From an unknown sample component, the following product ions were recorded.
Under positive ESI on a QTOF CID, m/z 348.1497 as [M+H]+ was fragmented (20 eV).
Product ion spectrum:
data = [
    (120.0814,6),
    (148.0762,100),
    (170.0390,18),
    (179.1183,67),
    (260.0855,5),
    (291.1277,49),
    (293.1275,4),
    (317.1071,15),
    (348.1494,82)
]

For [M+H]+ the neutral molecule weighs 348.1497 - 1.0073 = 347.1424.
Accurate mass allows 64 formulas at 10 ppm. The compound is C16H21N5O2S (+2.4 ppm, 9 rings plus double bonds).
Fragment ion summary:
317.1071 C15H17N4O2S+, loss of methylamine (CH5N)
291.1277 C14H19N4OS+, loss of C2H3NO
260.0855 C13H14N3OS+, loss of C3H8N2O
179.1183 C10H15N2O+, loss of C6H7N3OS
170.0390 C6H8N3OS+, loss of C10H14N2O
148.0762 C9H10NO+, loss of C7H12N4OS
120.0814 C8H10N+, loss of C8H12N4O2S
Pretty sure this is N-methyl-4-{[methyl({[5-(propan-2-yl)-1,3,4-thiadiazol-2-yl]carbamoyl})amino]methyl}benzamide, C16H21N5O2S, SMILES CNC(=O)c1ccc(CN(C)C(=O)Nc2nnc(C(C)C)s2)cc1.
